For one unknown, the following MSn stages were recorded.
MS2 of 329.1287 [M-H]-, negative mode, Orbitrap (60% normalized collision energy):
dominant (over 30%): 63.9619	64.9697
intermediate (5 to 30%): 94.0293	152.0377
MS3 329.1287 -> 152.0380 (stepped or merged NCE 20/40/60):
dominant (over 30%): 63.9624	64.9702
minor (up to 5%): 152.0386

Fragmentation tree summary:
C13H21N4O4S- -(C9H11N3O)-> C4H10NO3S-
1. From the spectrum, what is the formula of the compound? C13H22N4O4S
2. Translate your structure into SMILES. CCOCCNS(=O)(=O)c1cccc(N(C)CC(=O)NC)n1
